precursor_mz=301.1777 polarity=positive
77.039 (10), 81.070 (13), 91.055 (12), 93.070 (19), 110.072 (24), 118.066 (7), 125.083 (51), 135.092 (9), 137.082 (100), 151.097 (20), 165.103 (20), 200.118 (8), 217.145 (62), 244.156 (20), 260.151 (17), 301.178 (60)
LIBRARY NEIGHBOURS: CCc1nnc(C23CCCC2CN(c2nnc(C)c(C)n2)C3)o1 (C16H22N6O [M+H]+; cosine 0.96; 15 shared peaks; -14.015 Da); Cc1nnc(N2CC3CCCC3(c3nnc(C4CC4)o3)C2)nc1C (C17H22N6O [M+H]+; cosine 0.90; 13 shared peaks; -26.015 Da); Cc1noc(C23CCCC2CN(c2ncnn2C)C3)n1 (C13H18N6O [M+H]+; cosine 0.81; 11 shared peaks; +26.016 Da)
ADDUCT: [M+H]+
CANDIDATE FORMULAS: C15H20N6O (+1.9 ppm), C12H21FN6O2 (-1.9 ppm), C13H25N4O2P (-3.6 ppm), C12H24N6OS (-9.4 ppm); 22 CHNOPSFCl formulas within 10 ppm
FORMULA: C15H20N6O
FRAGMENTS: 217.145 C12H17N4+; 165.103 C9H13N2O+; 151.097 C7H11N4+; 137.082 C6H9N4+; 125.083 C5H9N4+; 110.072 C5H8N3+; 93.070 C7H9+; 81.070 C6H9+
SMILES: C1CC2CN(c3nnc(C)c(C)n3)CC2(c2nnc(C)o2)C1
INSTRUMENT: Bruker timsTOF Pro 2
COLLISION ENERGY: 40 eV
CCS: 171.3
